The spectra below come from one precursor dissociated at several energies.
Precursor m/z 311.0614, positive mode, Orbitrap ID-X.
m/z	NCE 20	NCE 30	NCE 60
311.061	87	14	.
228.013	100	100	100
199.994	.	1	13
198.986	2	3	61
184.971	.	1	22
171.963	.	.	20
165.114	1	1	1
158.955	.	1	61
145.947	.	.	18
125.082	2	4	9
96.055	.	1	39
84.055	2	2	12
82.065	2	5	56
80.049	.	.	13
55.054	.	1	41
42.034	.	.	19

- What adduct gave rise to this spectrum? [M+H]+
- Dominant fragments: 228.013 C8H11BrN3+; 199.994 C7H9BrN2+; 198.986 C7H8BrN2+; 184.971 C6H6BrN2+; 171.963 C5H5BrN2+; 158.955 C4H4BrN2+; 145.947 C3H3BrN2+; 96.055 C4H6N3+
- Best-fit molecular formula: C11H15BrN6
- Propose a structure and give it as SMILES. Cn1ncnc1CN1CC(Cn2cc(Br)cn2)C1
- Compound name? 5-({3-[(4-bromo-1H-pyrazol-1-yl)methyl]azetidin-1-yl}methyl)-1-methyl-1H-1,2,4-triazole
